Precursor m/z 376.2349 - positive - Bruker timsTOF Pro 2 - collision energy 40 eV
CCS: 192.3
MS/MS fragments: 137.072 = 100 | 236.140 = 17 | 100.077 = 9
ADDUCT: [M+H]+
NEUTRAL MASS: 375.2270
FORMULA: C19H29N5O3
PRECURSOR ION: C19H30N5O3+
SMILES: COC1CC(c2nnc(C)o2)N(C(=O)c2cc(C(C)C)n(C(C)(C)C)n2)C1
